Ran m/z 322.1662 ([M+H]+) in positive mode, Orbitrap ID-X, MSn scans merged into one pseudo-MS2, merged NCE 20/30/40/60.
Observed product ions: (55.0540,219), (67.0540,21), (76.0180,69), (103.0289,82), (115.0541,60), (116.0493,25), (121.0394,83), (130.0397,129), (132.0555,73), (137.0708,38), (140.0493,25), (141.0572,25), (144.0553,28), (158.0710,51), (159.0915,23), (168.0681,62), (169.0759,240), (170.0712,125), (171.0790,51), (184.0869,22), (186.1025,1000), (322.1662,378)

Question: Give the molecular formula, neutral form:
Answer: C18H19N5O
Question: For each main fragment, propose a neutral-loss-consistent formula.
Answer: 186.1025 C11H12N3+, 170.0712 C10H8N3+, 169.0759 C11H9N2+, 130.0397 C7H4N3+, 55.0540 C4H7+
Question: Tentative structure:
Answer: c1(C2CC2)ccc(OCC2CCN(c3cnccc3C#N)C2)nn1
